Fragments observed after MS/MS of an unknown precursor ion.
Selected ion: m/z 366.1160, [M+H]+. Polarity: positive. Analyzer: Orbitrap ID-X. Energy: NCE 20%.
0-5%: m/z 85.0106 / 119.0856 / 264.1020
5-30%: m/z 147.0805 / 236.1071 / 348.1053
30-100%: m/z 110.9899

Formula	C21H19NO3S
Smiles	Cc1ccc(C(=O)COc2cccc(NC(=O)c3cccs3)c2)cc1C
